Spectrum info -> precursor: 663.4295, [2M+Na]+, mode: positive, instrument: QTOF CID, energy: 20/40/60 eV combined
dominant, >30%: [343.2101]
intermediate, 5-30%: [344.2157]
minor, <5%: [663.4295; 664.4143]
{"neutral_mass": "320.2212", "formula": "C17H28N4O2", "precursor_ion": "C34H56N8NaO4+"}
